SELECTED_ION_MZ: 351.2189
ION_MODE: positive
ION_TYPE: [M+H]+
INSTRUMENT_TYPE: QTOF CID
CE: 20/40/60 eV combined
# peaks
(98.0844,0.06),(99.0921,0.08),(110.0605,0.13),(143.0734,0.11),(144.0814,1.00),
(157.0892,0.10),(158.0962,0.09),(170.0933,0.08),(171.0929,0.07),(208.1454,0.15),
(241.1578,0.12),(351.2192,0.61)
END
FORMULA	C21H26N4O
NAME	4-({4-[(3,5-dimethyl-1,2-oxazol-4-yl)methyl]piperazin-1-yl}methyl)-2-methylquinoline
SMILES	c1(C)cc(CN2CCN(Cc3c(C)noc3C)CC2)c2ccccc2n1
